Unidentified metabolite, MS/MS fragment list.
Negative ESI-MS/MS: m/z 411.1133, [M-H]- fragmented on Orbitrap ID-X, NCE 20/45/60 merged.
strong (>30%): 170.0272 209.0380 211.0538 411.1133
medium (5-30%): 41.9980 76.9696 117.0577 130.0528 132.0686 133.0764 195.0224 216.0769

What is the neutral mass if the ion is [M-H]-? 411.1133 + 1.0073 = 412.1206 Da.
formula_candidates=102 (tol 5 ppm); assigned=C20H20N4O4S; error=+0.1 ppm; rdbe=13
Main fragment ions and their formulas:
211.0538 C9H11N2O2S-, loss of C11H8N2O2
209.0380 C9H9N2O2S-, loss of C11H10N2O2
170.0272 C7H8NO2S-, loss of C13H11N3O2
133.0764 C8H9N2-, loss of C12H10N2O4S
76.9696 CHO2S-, loss of C19H18N4O2
Spectrum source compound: CC(=NNC(=O)c1c(-c2ccccc2)noc1C)c1ccc(NS(C)(=O)=O)cc1, C20H20N4O4S.
